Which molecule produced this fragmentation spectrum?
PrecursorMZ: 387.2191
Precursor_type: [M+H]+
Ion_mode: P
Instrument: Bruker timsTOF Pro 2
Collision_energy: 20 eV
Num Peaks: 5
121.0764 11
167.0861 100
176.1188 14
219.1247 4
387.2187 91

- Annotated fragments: 176.1188 C10H14N3+; 167.0861 C13H11+; 121.0764 C7H9N2+
- Fragment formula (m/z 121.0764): C7H9N2+
- what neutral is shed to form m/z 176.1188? C14H13NO
- Predicted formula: C24H26N4O
- Unsaturation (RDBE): 14
- Which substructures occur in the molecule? amide, tertiary amine, benzene ring, pyridine, piperazine
- Structure, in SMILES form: O=C(CN1CCN(c2ccccn2)CC1)NC(c1ccccc1)c1ccccc1
- Exam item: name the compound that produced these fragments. N-(diphenylmethyl)-2-[4-(pyridin-2-yl)piperazin-1-yl]acetamide
